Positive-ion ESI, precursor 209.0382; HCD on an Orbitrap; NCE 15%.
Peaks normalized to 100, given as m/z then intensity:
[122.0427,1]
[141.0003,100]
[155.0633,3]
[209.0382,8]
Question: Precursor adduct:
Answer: [M+H]+
Question: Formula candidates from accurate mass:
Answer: C9H8N2O2S (+1.3 ppm), C7H10FO4P (+4.1 ppm), C6H9FN2O3S (-4.2 ppm); 6 CHNOPSFCl formulas within 5 ppm
Question: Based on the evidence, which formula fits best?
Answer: C9H8N2O2S
Question: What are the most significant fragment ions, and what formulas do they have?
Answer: 141.0003 C6H5O2S+
Question: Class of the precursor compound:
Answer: Thiophenes / Thiophene carboxylic acids and derivatives
Question: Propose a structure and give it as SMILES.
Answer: O=C(O)c1cc(Cn2cccn2)cs1
